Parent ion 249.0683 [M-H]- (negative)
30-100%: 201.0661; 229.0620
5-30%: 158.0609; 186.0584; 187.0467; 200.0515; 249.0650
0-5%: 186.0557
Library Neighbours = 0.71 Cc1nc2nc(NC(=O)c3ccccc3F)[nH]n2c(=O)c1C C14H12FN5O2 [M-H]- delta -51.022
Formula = C12H11FN2O3
Fragments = 229.0620 C12H9N2O3-; 201.0661 C11H9N2O2-; 186.0557 C11H8NO2-; 158.0609 C10H8NO-
Neutral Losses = FH (hydrogen fluoride) to 229.0620
Rdbe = 8
Smiles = O=C1COc2ccc(C(=O)NC3CC3F)cc2N1
Name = N-[(1R,2S)-2-fluorocyclopropyl]-3-oxo-3,4-dihydro-2H-1,4-benzoxazine-6-carboxamide
Instrument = Bruker timsTOF Pro 2
Collision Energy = 20 eV
Ccs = 158.4
